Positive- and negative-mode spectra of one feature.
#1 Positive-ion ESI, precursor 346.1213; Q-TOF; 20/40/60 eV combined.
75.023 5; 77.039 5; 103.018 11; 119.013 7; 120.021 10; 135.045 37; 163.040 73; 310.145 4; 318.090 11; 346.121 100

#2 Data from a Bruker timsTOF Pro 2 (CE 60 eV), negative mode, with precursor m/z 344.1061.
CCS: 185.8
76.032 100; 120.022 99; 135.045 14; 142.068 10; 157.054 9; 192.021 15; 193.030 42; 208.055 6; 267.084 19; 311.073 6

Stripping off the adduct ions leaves 345.1140 from 346.1213 as [M+H]+; 345.1134 from 344.1061 as [M-H]-.
Q: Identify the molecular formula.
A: C19H20ClNO3
Q: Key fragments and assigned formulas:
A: from the [M+H]+ precursor, 318.090 C17H17ClNO3+; 163.040 C9H7O3+; 135.045 C8H7O2+; 119.013 C7H3O2+; 103.018 C7H3O+
Q: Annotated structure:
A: CCc1ccc(Cl)c(CC)c1NC(=O)c1cccc(C(=O)OC)c1
